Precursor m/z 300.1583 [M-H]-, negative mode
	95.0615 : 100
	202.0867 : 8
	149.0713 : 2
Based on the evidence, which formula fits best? C14H19N7O. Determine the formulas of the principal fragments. 202.0867 C8H8N7-; 95.0615 C5H7N2-. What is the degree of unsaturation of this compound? 9. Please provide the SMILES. n1(CC2CC2)nnnc1CNC(=O)C1CCc2cncn2C1. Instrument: Bruker timsTOF Pro 2. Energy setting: 40 eV. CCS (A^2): 172.7.
